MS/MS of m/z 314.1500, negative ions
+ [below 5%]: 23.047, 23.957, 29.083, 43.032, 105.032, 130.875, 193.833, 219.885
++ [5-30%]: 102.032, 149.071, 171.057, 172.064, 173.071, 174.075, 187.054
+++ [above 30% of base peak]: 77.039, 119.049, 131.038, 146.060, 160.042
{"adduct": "[M-H]-", "formula": "C17H21N3O3", "rdbe": "9", "groups": "alcohol, urea, benzene ring, piperidine", "smiles": "Cc1noc(-c2ccccc2)c1NC(=O)N1CC(C)CC(O)C1", "instrument": "Bruker timsTOF Pro 2", "collision_energy": "40 eV", "ccs": "185.3"}
